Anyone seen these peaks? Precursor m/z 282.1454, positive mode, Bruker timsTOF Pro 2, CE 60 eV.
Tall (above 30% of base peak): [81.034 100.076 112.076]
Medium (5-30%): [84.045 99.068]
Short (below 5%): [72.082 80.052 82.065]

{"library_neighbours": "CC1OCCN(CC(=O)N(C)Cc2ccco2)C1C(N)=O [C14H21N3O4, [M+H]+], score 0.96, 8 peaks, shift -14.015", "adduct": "[M+H]+", "formula": "C13H19N3O4", "fragments": "112.076 C6H10NO+, 100.076 C5H10NO+, 99.068 C5H9NO+, 84.045 C4H6NO+, 82.065 C5H8N+, 81.034 C5H5O+", "diagnostic_ions": "100.076 = methylene-morpholinium", "smiles": "CC1OCCN(CC(=O)NCc2ccco2)C1C(N)=O"}
